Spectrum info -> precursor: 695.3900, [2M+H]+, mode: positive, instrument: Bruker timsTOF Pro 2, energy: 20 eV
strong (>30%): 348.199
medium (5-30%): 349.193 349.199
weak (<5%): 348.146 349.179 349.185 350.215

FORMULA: C20H26FNO3
